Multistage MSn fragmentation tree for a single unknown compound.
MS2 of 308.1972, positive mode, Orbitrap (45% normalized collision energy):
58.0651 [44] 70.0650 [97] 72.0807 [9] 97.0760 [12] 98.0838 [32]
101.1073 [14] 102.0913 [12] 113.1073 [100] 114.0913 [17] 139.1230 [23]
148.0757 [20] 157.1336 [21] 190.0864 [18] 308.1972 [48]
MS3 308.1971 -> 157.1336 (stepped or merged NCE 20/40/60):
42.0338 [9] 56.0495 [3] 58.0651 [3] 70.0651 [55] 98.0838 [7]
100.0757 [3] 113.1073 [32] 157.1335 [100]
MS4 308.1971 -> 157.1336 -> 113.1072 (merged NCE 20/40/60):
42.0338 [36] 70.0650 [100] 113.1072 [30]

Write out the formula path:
C16H26N3O3+ -(C8H9NO2)-> C8H17N2O+ -(C2H4O)-> C6H13N2+
Precursor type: [M+H]+
Elemental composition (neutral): C16H25N3O3
Tentative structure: CC(=O)Nc1ccc(OCC(O)CN2CCN(C)CC2)cc1
